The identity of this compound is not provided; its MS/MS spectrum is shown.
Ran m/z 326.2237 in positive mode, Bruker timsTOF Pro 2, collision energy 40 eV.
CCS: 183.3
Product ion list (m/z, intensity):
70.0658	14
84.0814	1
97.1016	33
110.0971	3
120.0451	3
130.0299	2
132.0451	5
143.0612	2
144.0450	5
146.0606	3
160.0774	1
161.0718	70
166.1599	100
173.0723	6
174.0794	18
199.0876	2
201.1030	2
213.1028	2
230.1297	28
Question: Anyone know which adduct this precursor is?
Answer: [M+H]+
Question: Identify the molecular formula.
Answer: C20H27N3O
Question: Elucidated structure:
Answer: CC1CCC(N(Cc2nc3ccccc3c(=O)n2C)C2CC2)CC1
